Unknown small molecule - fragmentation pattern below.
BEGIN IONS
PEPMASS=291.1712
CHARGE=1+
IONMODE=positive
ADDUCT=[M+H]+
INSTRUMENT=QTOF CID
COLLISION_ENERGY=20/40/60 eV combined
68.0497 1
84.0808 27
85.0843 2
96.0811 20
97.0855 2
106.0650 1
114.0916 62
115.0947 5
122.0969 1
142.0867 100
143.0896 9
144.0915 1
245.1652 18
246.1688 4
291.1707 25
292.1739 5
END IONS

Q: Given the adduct [M+H]+, what is the neutral mass? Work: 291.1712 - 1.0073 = 290.1639 Da.
Formula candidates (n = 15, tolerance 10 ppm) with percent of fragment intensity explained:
C16H22N2O3 +3.0 ppm, 89%
C10H23N6O2P +6.6 ppm, 89%
C9H19FN8O2 +8.4 ppm, 84%
C13H26N2O3S -8.6 ppm, 85%
Result: C16H22N2O3 (+3.0 ppm, RDBE 7). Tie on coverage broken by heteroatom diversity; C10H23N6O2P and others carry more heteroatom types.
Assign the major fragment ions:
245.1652 C15H21N2O+, loss of formic acid (or H2O + CO) (CH2O2)
142.0867 C7H12NO2+, loss of C9H11NO
114.0916 C6H12NO+, loss of C10H11NO2
96.0811 C6H10N+, loss of C10H13NO3
84.0808 C5H10N+, loss of C11H13NO3; tetrahydropyridinium (piperidine type)
The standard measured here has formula C16H22N2O3 and structure CCN(C(=O)CN1CCCCC1C(=O)O)c1ccccc1.
